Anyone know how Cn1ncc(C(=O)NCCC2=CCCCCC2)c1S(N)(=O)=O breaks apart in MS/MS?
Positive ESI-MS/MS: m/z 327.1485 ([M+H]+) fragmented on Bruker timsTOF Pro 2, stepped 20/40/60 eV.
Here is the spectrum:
- 79.0551|0.041 "C6H7+"
- 81.0708|0.173 "C6H9+"
- 122.0355|0.027 "C5H4N3O+"
- 123.1175|0.040 "C9H15+"
- 124.0513|0.047 "C5H6N3O+"
- 140.1441|0.035 "C9H18N+"
- 170.0028|0.032 "C5H4N3O2S+"
- 188.0133|1.000
- 205.0398|0.071
- 217.0400|0.104
- 327.1495|0.455 "C14H23N4O3S+"
